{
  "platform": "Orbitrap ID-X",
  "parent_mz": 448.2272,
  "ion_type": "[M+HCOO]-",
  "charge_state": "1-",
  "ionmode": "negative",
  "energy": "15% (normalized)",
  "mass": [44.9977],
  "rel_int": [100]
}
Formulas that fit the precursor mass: C20H35FNO4P (+0.6 ppm), C22H33N3O2S (-0.9 ppm), C30H29N (-2.5 ppm), C19H31F6NO (-4.9 ppm); 35 CHNOPSFCl formulas within 5 ppm. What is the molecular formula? C22H33N3O2S. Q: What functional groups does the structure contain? amide; tertiary amine; piperidine; pyrrolidine; thiophene. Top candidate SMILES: CN1CCC(CCNC(=O)C2CCc3sc(C(=O)N4CCCC4)cc3C2)CC1.
